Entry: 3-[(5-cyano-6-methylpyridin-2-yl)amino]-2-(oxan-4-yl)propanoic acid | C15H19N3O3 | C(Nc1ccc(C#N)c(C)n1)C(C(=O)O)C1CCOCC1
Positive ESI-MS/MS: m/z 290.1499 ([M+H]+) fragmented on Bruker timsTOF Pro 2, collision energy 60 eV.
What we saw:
117.045 : 100 (C7H5N2+)
146.072 : 58 (C8H8N3+)
90.034 : 50 (C6H4N+)
119.061 : 12 (C7H7N2+)
63.023 : 9 (C5H3+)
95.050 : 4 (C6H7O+)
106.053 : 4 (C6H6N2+)
77.038 : 2 (C6H5+)
135.054 : 2
Ion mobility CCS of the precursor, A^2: 170.9
